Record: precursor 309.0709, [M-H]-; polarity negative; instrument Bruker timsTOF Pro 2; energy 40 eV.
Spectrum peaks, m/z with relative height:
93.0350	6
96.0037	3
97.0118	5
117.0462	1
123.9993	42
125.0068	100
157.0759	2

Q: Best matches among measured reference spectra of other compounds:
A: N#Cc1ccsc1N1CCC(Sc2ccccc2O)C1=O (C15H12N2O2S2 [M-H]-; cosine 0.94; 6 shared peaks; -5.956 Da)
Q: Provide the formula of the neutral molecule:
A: C17H14N2O2S
Q: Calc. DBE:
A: 12
Q: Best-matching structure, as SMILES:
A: N#Cc1ccc(N2CCC(Sc3ccccc3O)C2=O)cc1
